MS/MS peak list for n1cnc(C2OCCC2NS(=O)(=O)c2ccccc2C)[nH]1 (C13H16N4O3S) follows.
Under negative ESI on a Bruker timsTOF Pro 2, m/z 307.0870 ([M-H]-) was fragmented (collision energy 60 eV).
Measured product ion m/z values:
63.963 (222) 68.026 (1000) 78.974 (307) 81.035 (350) 91.056 (298) 96.021 (902) 98.036 (370) 106.068 (160) 107.050 (59) 153.077 (88)
155.017 (188) 170.028 (395)
CCS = 165.0
